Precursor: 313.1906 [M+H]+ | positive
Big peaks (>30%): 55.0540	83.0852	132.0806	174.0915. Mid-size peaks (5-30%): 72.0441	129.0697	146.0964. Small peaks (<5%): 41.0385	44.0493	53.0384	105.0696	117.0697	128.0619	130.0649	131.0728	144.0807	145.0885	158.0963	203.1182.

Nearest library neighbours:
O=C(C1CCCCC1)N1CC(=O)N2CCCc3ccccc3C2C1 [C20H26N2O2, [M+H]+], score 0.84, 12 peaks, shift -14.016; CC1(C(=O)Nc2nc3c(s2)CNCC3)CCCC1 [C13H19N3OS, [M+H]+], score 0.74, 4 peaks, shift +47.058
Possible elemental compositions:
C16H28ClF3 (+0.5 ppm), C19H24N2O2 (-1.5 ppm), C11H26ClFN6O (-2.4 ppm), C14H24F4N2O (+2.7 ppm), C12H21FN8O (+3.5 ppm); 13 CHNOPSFCl formulas within 5 ppm
So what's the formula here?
C19H24N2O2
Assign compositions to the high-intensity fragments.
132.0806 C9H10N+; 83.0852 C6H11+; 55.0540 C4H7+
Structural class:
Organoheterocyclic compounds > Tetrahydroisoquinolines
functional_groups:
amide; lactam; benzene ring; piperazine
Suggested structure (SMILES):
O=C(C1CCCCC1)N1CC(=O)N2CCc3ccccc3C2C1
Name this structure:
Praziquantel
Which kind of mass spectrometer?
Orbitrap ID-X
Which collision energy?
60% (normalized)
